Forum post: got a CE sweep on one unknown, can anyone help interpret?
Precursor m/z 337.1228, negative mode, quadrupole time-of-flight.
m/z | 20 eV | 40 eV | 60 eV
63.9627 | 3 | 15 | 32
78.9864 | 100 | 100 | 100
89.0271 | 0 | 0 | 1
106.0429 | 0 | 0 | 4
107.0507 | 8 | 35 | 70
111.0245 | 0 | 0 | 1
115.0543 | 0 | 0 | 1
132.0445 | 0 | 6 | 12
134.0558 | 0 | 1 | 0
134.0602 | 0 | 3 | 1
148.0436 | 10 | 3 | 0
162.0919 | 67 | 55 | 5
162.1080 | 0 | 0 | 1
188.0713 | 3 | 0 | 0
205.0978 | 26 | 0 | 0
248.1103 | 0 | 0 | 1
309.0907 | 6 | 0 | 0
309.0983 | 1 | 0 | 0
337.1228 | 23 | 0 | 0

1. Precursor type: [M-H]-
2. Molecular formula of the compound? C16H22N2O4S
3. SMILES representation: S(C)(=O)(=O)C1CCN(C(=O)NC2CCOc3c(C)cccc32)C1
